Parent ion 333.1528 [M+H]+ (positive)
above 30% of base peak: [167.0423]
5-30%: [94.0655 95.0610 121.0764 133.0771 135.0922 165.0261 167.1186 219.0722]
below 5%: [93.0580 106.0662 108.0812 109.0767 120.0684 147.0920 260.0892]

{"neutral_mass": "332.1449", "formula": "C17H18F2N4O", "smiles": "COCC1CN(c2c(F)cc(C#N)cc2F)CC1c1cnn(C)c1", "instrument": "Bruker timsTOF Pro 2", "collision_energy": "40 eV", "ccs": "184.6"}
